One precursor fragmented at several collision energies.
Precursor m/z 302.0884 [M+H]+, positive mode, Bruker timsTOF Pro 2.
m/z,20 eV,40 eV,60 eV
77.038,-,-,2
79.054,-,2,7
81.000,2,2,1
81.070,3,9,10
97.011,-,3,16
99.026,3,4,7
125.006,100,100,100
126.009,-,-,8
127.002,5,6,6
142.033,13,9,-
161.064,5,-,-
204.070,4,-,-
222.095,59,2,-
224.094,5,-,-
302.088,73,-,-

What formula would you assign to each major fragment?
222.095 C12H16NOS+, 142.033 C6H8NOS+, 125.006 C6H5OS+, 97.011 C5H5S+
Determine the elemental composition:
C13H19NO3S2
Can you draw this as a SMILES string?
Cc1ccc(C(=O)NC2CCCC(S(C)(=O)=O)C2)s1
